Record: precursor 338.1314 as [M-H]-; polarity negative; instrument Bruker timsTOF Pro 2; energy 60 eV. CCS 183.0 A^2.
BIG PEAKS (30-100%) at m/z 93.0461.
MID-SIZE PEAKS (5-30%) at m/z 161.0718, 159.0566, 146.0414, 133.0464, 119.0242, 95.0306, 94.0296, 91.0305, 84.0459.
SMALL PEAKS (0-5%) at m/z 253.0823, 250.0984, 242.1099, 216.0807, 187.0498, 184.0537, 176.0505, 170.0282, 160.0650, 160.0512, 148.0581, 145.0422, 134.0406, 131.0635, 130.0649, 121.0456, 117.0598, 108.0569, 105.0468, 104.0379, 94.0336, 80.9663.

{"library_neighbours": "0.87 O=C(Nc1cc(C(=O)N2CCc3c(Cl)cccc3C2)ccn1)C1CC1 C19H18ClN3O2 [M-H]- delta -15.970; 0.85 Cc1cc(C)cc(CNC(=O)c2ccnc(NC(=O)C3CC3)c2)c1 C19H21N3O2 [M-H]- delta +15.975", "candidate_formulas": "C12H23F5NO2P (+0.1 ppm), C13H23ClF5NO (-0.5 ppm), C19H18FN3O2 (+1.1 ppm), C13H23ClFN3O4 (+7.6 ppm); 48 CHNOPSFCl formulas within 10 ppm", "formula": "C19H18FN3O2", "fragments": "161.0718 C9H9N2O-, 159.0566 C9H7N2O-, 146.0414 C9H5FN-, 119.0242 C6H3N2O-, 95.0306 C6H4F-, 93.0461 C5H5N2-, 91.0305 C5H3N2-, 84.0459 C4H6NO-", "rdbe": "12", "groups": "amide; benzene ring; pyridine; aryl fluoride", "smiles": "O=C(Nc1cc(C(=O)N2CCc3c(F)cccc3C2)ccn1)C1CC1", "name": "N-[4-(5-fluoro-1,2,3,4-tetrahydroisoquinoline-2-carbonyl)pyridin-2-yl]cyclopropanecarboxamide"}
